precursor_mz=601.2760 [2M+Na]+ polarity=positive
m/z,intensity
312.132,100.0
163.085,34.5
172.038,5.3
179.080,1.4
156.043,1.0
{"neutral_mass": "289.1426", "formula": "C15H19N3O3", "fragments": "312.132 C15H19N3NaO3+", "rdbe": "8", "smiles": "CCC(CC)C(=O)Nc1nonc1-c1ccc(OC)cc1", "name": "2-ethyl-N-[4-(4-methoxyphenyl)-1,2,5-oxadiazol-3-yl]butanamide", "instrument": "Bruker timsTOF Pro 2", "collision_energy": "40 eV", "ccs": "259.2"}
